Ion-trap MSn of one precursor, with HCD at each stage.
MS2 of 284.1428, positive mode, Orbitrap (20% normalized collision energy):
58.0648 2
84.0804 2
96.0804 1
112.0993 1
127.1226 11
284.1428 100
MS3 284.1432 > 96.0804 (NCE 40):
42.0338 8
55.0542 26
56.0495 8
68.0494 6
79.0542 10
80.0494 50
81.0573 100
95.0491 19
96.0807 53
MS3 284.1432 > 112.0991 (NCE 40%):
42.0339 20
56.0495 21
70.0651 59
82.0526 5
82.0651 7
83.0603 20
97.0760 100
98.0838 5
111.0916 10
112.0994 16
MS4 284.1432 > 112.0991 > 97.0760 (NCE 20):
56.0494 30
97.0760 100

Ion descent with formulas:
C13H22N3O2S+ -(C7H12N2O2S)-> C6H10N+
C13H22N3O2S+ -(C7H10NO2S)-> C6H12N2+ -(CH3)-> C5H9N2+
Q: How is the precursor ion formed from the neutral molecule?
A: [M+H]+
Q: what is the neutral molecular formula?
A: C13H21N3O2S
Q: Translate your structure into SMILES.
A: N1(C)CCN(C)CC1CNS(=O)(=O)c1ccccc1
